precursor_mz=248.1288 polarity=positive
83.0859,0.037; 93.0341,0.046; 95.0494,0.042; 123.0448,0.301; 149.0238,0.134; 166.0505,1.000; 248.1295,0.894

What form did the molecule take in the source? [M+H]+
What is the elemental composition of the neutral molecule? C14H17NO3
Double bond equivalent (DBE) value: 7
Molecular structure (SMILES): CC1CCCC1NC(=O)c1ccc2c(c1)OCO2
Which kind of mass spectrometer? Bruker timsTOF Pro 2
Energy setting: 20 eV
Collision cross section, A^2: 157.7
